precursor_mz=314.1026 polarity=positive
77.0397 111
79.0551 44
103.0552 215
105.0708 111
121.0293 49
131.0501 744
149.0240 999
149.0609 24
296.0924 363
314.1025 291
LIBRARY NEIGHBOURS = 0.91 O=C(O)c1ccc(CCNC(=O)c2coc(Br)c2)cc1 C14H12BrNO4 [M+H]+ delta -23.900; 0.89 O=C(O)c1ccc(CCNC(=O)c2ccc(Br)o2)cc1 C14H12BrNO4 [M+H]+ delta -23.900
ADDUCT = [M+H]+
FORMULA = C17H15NO5
PRECURSOR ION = C17H16NO5+
NEUTRAL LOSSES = H2O (water) to 296.0924
DIAGNOSTIC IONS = 77.0397 = phenyl
SMILES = O=C(O)c1ccc(CCNC(=O)c2cccc3c2OCO3)cc1
INSTRUMENT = Bruker timsTOF Pro 2
COLLISION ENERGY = 20/40/60 eV combined
CCS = 170.2
